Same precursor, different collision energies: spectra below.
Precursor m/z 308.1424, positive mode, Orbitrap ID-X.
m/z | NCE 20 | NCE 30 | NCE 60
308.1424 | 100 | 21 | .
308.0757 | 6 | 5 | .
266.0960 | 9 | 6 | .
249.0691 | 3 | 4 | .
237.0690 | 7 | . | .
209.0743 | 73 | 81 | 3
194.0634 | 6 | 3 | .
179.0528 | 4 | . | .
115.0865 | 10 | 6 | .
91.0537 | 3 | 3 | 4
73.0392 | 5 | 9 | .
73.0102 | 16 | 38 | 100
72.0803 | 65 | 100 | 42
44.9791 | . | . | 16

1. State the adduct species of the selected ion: [M+H]+
2. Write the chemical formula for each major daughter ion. 209.0743 C10H13N2OS+; 72.0803 C4H10N+; 44.9791 CHS+
3. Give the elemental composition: C15H21N3O2S
4. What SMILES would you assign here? CCCN1CNC(=S)N(c2ccc(C(=O)OCC)cc2)C1
